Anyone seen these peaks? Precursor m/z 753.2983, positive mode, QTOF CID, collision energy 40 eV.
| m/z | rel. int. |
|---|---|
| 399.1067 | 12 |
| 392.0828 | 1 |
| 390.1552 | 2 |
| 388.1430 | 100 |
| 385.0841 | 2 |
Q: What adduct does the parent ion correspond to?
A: [2M+Na]+
Q: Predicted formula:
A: C21H20FN3O2
